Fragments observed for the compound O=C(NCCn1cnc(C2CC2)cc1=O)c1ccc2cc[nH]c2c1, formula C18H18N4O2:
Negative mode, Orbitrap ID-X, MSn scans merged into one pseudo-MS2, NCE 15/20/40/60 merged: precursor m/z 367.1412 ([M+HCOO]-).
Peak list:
> 30 %: 321.1357 185.0719 155.0614 141.0458 135.0562
5–30 %: 116.0506 115.0428 114.0350 65.0396
≤ 5 %: 212.0828 94.0173 67.0063 44.9977 41.9984
